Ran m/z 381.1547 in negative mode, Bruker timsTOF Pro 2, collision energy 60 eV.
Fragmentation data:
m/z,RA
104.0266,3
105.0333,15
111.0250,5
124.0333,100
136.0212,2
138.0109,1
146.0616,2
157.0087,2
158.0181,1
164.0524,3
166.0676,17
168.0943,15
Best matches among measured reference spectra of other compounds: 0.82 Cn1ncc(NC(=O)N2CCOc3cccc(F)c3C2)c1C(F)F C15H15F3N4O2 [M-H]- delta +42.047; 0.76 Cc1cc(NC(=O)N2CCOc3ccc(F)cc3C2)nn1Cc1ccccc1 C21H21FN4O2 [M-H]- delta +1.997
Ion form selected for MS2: [M-H]-
Possible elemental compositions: C18H21F3N4O2 (+0.8 ppm), C12H27Cl2F3N6 (-1.7 ppm), C13H24F2N6O3S (+5.5 ppm), C14H26N2O10 (+8.5 ppm), C17H23FN4O5 (-8.6 ppm); 92 CHNOPSFCl formulas within 10 ppm
Based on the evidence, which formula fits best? C18H21F3N4O2
Translate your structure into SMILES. CC(C)Cn1cc(NC(=O)N2CCOc3cc(F)ccc3C2)c(C(F)F)n1
